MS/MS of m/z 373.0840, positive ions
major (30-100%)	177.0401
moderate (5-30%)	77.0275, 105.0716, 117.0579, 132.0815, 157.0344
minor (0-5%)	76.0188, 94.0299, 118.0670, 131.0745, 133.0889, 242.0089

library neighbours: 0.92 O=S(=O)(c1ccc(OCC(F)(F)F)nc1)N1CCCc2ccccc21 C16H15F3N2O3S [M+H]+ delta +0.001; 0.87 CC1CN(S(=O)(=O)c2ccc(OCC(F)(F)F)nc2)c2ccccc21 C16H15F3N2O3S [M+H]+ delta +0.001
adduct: [M+H]+
formula: C16H15F3N2O3S
smiles: Cc1cccc2c1CCN2S(=O)(=O)c1ccc(OCC(F)(F)F)nc1
instrument: Bruker timsTOF Pro 2
collision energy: 60 eV
ccs: 180.4
